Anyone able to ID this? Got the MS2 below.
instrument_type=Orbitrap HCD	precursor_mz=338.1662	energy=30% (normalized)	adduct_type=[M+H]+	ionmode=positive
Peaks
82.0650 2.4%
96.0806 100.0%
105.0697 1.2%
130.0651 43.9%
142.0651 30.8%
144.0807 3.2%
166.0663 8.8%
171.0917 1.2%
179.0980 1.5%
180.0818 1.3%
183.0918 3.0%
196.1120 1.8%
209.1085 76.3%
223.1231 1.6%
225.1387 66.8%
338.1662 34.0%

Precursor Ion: C20H21FN3O+
Formula: C20H20FN3O
Rdbe: 12
Groups: tertiary amine, benzene ring, pyridine, pyrrolidine, aryl fluoride
Smiles: Fc1ccc(OCC2CCN(Cc3ccnc4ccccc34)C2)nc1
Name: 4-[(3-{[(5-fluoropyridin-2-yl)oxy]methyl}pyrrolidin-1-yl)methyl]quinoline
